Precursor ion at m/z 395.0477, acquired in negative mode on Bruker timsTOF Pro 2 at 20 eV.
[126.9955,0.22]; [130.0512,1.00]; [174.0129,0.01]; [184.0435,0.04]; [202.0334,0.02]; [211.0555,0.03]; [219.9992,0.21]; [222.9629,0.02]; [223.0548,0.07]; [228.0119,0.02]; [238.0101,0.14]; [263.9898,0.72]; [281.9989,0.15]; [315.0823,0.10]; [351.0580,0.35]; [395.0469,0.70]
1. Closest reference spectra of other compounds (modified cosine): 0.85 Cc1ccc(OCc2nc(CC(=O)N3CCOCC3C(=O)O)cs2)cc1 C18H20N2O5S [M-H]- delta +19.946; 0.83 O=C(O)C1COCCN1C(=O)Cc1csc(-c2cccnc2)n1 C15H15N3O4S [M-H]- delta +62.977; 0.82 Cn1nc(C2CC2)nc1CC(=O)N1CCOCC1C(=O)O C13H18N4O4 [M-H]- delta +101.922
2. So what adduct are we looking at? [M-H]-
3. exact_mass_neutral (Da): 396.0547
4. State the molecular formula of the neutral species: C17H17ClN2O5S
5. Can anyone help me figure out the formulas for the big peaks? 351.0580 C16H16ClN2O3S-, 263.9898 C12H7ClNO2S-, 130.0512 C5H8NO3-
6. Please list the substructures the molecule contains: carboxylic acid, amide, benzene ring, morpholine, thiazole, aryl chloride
7. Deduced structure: O=C(O)C1COCCN1C(=O)Cc1csc(COc2ccc(Cl)cc2)n1
